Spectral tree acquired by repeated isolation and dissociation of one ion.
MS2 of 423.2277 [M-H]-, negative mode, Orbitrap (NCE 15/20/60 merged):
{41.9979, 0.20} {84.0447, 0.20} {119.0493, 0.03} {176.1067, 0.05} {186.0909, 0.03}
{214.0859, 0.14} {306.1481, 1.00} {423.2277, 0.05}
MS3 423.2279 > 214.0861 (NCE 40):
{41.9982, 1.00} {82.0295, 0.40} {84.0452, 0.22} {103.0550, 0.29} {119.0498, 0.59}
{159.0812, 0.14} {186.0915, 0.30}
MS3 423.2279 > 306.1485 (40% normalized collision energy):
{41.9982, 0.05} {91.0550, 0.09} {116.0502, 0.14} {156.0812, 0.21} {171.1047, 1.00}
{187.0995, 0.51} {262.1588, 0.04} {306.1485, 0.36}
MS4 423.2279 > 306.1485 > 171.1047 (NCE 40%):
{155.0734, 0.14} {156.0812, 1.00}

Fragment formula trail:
C25H31N2O4- -(C12H19NO2)-> C13H12NO2-
C25H31N2O4- -(C5H11NO2)-> C20H20NO2- -(C8H7O2)-> C12H13N-
Suggest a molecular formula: C25H32N2O4. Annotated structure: COC(=O)CCCNC(=O)C(Cc1ccccc1)NC(=O)c1ccc(C(C)(C)C)cc1.
